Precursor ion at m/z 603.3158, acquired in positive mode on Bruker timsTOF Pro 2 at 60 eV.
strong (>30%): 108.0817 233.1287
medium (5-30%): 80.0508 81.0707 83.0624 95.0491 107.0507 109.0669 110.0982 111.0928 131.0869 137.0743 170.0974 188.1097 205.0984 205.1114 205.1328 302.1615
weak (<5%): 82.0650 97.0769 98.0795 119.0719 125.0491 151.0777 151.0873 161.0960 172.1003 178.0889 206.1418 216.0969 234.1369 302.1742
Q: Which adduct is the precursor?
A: [2M+H]+
Q: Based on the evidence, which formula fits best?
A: C15H19N5O2
Q: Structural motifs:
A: amide; secondary amine; pyrrolidine; furan
Q: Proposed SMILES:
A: O=C(NC1CCNC12CCC2)c1ccc(Cn2ccnn2)o1
